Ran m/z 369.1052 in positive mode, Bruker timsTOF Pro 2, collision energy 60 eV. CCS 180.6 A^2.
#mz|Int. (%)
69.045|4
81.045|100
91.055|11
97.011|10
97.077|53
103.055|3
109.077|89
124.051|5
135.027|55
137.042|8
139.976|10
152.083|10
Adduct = [M+H]+
Neutral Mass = 368.0977
Precursor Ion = C15H21N4O3S2+
Fragments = 135.027 C8H7S+, 109.077 C6H9N2+, 81.045 C4H5N2+
Formula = C15H20N4O3S2
Rdbe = 8
Groups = urea, thiophene, pyrazole
Smiles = CCn1cc(CNC(=O)NC2CC(C)S(=O)(=O)c3sccc32)cn1
